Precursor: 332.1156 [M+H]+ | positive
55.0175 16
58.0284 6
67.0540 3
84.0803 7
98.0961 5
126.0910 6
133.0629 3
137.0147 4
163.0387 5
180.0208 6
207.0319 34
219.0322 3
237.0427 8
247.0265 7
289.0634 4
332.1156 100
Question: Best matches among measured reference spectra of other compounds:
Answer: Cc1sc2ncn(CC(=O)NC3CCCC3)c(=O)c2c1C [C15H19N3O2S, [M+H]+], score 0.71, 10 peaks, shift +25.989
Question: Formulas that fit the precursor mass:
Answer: C12H23F2NO3S2 (-1.3 ppm), C17H18ClN3O2 (-1.3 ppm), C12H15F2N5O4 (-2.7 ppm), C11H18F4N3O2P (+3.2 ppm), C13H19FN3O4P (-4.2 ppm); 27 CHNOPSFCl formulas within 5 ppm
Question: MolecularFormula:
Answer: C17H18ClN3O2
Question: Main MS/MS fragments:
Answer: 247.0265 C12H8ClN2O2+; 207.0319 C10H8ClN2O+; 84.0803 C5H10N+; 58.0284 C2H4NO+; 55.0175 C3H3O+
Question: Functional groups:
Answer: amide, benzene ring, pyrimidine, aryl chloride
Question: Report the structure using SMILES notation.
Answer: O=C(Cn1cnc(-c2ccc(Cl)cc2)cc1=O)NC1CCCC1
Question: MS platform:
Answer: Orbitrap ID-X
Question: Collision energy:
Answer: NCE 20/45/60 merged
